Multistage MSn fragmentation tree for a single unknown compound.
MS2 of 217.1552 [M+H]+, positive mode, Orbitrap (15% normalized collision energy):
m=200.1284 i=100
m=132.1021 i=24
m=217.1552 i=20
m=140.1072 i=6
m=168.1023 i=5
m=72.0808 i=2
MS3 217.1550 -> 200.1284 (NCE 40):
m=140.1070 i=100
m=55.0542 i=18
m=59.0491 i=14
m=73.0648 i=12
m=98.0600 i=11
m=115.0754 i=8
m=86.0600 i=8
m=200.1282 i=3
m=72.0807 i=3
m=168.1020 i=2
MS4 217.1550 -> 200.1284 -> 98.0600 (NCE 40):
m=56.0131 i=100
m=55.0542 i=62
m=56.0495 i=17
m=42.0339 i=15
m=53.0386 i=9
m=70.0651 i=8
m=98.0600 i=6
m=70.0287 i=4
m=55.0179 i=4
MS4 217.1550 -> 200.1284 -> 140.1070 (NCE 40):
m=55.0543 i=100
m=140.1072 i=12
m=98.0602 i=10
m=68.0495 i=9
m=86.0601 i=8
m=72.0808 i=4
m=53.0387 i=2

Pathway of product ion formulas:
C10H21N2O3+ -(H3N)-> C10H18NO3+ -(C5H10O2)-> C5H8NO+
C10H21N2O3+ -(H3N)-> C10H18NO3+ -(C2H4O2)-> C8H14NO+
formula: C10H20N2O3
smiles: COC(=O)C(C)(C)CNC(=O)CCCN
name: methyl 3-(4-aminobutanamido)-2,2-dimethylpropanoate
